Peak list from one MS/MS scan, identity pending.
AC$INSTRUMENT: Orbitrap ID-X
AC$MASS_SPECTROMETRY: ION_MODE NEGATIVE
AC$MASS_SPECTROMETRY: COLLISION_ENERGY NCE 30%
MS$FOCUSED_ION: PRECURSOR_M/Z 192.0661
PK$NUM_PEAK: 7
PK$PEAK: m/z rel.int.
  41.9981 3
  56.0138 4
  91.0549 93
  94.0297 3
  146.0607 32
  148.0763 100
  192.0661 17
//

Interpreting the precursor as [M-H]- gives M = 192.0661 + 1.0073, i.e. 193.0734 Da.
Note: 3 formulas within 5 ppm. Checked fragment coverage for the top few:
C8H13F2NS -1.6 ppm, 40%
C5H12ClN5O +1.8 ppm, 3%
C10H11NO3 -2.7 ppm, 100%
The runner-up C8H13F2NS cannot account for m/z 148.0763, which C10H11NO3 explains as C9H10NO-.
Given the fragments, C10H11NO3 is the most plausible formula (-2.7 ppm; RDBE 6).
Diagnostic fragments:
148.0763 C9H10NO-, loss of carbon dioxide (CO2)
146.0607 C9H8NO-, loss of formic acid (or H2O + CO) (CH2O2)
91.0549 C7H7-, loss of C3H3NO3
56.0138 C2H2NO-, loss of C8H8O2
Substructures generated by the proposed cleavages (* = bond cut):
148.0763 *CNC(=O)c1cccc(C)c1
146.0607 *CNC(=O)c1cccc(C)c1
91.0549 *c1cccc(C)c1
The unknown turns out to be 3-Methylhippuric acid; its formula is C10H11NO3 and its SMILES is Cc1cccc(C(=O)NCC(=O)O)c1.
